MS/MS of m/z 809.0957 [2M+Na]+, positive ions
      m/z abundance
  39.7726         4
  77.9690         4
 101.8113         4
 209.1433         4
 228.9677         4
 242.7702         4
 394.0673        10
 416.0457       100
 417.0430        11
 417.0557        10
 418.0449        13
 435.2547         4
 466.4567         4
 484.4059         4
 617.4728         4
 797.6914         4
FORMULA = C19H17Cl2NO4
PRECURSOR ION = C38H34Cl4N2NaO8+
SMILES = O=C(c1cccc2c1OCCO2)N1CCOC(c2ccc(Cl)c(Cl)c2)C1
NAME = 2-(3,4-dichlorophenyl)-4-(2,3-dihydro-1,4-benzodioxine-5-carbonyl)morpholine
INSTRUMENT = Bruker timsTOF Pro 2
COLLISION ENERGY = 20/40/60 eV combined
CCS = 289.3
